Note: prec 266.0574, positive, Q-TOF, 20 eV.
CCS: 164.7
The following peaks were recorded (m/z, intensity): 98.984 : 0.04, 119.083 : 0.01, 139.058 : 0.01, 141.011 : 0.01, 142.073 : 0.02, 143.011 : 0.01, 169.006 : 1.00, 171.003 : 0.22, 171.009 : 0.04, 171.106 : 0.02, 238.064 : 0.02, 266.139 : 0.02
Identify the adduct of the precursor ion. [M+H-NH3]+. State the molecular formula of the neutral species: C13H15ClN2O3. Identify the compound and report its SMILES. COc1cc(C(=O)N2CCCC2C(N)=O)ccc1Cl. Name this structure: (2R)-1-(4-chloro-3-methoxybenzoyl)pyrrolidine-2-carboxamide.
